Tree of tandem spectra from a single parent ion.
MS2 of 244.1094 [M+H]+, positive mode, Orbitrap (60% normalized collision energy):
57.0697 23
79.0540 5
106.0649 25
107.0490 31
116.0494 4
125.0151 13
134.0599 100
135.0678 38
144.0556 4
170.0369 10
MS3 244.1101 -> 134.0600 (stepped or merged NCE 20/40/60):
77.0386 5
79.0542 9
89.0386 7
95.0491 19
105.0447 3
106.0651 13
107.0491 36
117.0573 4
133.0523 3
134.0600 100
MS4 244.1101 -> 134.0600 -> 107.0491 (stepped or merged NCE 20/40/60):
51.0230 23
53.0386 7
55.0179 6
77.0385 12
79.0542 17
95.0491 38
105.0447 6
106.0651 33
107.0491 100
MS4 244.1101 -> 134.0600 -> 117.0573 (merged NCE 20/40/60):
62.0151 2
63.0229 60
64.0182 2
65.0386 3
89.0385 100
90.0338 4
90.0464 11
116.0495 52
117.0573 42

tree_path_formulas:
C12H19ClNO2+ -(C4H11ClO)-> C8H8NO+ -(CHN)-> C7H7O+
C12H19ClNO2+ -(C4H11ClO)-> C8H8NO+ -(HO)-> C8H7N+
FORMULA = C12H18ClNO2
CLASS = Halophenols
SMILES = CC(C)(C)NCC(O)c1ccc(O)cc1Cl
NAME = Hoku-81
